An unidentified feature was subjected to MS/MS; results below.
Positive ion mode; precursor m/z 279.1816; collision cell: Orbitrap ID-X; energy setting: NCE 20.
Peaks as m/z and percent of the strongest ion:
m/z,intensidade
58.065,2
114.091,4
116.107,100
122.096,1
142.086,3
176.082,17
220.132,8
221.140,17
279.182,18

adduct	[M+H]+
formula	C14H22N4O2
smiles	C(O)C(C)N(CC)Cc1cc(-c2cnn(C)c2C)no1
